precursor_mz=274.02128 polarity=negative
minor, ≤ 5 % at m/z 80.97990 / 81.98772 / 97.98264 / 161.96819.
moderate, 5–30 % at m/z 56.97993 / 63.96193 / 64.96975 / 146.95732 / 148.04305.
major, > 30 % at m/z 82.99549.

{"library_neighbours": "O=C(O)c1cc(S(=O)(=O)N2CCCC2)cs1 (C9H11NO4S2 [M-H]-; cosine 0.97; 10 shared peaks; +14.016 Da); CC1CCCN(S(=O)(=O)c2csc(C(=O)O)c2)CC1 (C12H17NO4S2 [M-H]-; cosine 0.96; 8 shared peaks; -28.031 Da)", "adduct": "[M-H]-", "neutral_mass": "275.0286", "formula": "C10H13NO4S2", "precursor_ion": "C10H12NO4S2-", "name": "4-(piperidine-1-sulfonyl)thiophene-2-carboxylic acid", "smiles": "O=C(O)c1cc(S(=O)(=O)N2CCCCC2)cs1", "instrument": "Orbitrap ID-X", "collision_energy": "NCE 60"}
